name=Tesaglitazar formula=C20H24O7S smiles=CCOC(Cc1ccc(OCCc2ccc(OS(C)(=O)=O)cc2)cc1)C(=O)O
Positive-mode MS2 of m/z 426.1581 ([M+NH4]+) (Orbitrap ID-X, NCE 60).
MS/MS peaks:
91.054, 0.05 = C7H7+
93.070, 0.03 = C7H9+
103.054, 0.03 = C8H7+
119.049, 0.09 = C8H7O+
120.057, 0.45 = C8H8O+
121.065, 1.00 = C8H9O+
199.043, 0.23 = C9H11O3S+
